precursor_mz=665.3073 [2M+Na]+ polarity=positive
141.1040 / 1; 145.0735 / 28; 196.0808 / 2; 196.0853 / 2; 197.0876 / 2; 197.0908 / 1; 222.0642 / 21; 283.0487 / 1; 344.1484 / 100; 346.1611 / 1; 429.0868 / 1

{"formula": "C18H19N5O", "fragments": "344.1484 C18H19N5NaO+; 222.0642 C11H9N3NaO+; 145.0735 C7H10N2Na+", "smiles": "Cc1cccnc1CNC(=O)NCc1ccccc1-n1cccn1", "instrument": "Bruker timsTOF Pro 2", "collision_energy": "20/40/60 eV combined", "ccs": "251.8"}
